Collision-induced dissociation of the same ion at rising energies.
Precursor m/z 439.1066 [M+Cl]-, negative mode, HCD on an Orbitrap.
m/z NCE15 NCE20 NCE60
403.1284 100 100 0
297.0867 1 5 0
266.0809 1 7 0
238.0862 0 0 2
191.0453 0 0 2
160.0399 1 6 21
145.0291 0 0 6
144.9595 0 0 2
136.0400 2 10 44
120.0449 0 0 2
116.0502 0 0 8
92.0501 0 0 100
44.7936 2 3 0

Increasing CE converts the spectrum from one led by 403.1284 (C23H19N2O5-) to one led by 92.0501 (C6H6N-).
Question: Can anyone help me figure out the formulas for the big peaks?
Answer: 403.1284 C23H19N2O5-; 160.0399 C9H6NO2-; 136.0400 C7H6NO2-; 92.0501 C6H6N-
Question: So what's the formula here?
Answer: C23H20N2O5
Question: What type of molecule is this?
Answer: Organic acids and derivatives > Carboxylic acids and derivatives > Amino acids, peptides, and analogues
Question: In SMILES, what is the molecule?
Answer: O=C(O)c1ccc(NC(=O)C(Cc2ccc(O)cc2)NC(=O)c2ccccc2)cc1
Question: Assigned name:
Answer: bentiromide
